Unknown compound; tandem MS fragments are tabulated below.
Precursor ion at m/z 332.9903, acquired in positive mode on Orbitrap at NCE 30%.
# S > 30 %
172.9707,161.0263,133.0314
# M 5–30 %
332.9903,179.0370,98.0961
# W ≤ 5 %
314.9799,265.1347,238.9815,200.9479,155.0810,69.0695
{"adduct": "[M+H]+", "neutral_mass": "331.9830", "precursor_ion": "C11H14BrN2O3S+", "fragments": "172.9707 C5H6BrN2+; 161.0263 C6H9O3S+; 133.0314 C5H9O2S+; 69.0695 C5H9+", "formula": "C11H13BrN2O3S", "rdbe": "6", "groups": "amide; pyridine; aryl bromide", "smiles": "O=C(CC1CCS(=O)(=O)C1)Nc1ccc(Br)cn1", "name": "N-(5-bromopyridin-2-yl)-2-(1,1-dioxo-1lambda6-thiolan-3-yl)acetamide"}
